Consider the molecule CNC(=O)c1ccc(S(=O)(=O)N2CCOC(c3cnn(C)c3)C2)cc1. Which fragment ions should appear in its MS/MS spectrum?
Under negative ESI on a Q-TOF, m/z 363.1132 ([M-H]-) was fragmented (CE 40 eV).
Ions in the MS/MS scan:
s (>30%): m/z 141.0001,141.0049,230.0608,262.0653
m (5-30%): m/z 77.0409,81.0472,123.0579,182.0310,262.0710
Collision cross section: 179.3
